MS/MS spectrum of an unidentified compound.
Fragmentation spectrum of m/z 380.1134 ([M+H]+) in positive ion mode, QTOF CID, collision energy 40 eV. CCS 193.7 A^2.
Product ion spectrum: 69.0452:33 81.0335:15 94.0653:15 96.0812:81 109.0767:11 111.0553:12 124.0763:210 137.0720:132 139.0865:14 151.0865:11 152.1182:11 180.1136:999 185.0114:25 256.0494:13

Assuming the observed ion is [M+H]+, M is 380.1134 - 1.0073 = 379.1061 Da.
Neutral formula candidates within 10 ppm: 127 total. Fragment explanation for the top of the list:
C14H17N7O4S -0.4 ppm, 100%
C15H23Cl2N3O4 -1.2 ppm, 100%
C14H14F5N5O2 -1.7 ppm, 100%
C22H13N5O2 -2.1 ppm, 100%
C16H18ClN5O4 +3.7 ppm, 100%
Coverage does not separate C16H18ClN5O4 from C22H13N5O2; the formula is C16H18ClN5O4 (+3.7 ppm, RDBE 10).
Top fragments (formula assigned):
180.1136 C9H14N3O+, loss of C7H5ClN2O3
124.0763 C7H10NO+, loss of C9H9ClN4O3
96.0812 C6H10N+, loss of C10H9ClN4O4
69.0452 C3H5N2+, loss of C13H14ClN3O4
Fragments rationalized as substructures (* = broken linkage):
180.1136 *CN1CCCC(c2nc(C)no2)C1
124.0763 *C(=O)CN1CCCC(*)C1
96.0812 *CN1CCCC(*)C1
With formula C16H18ClN5O4, the structure that explains the spectrum is Cc1noc(C2CCCN(CC(=O)Nc3ccc(Cl)cc3[N+](=O)[O-])C2)n1.
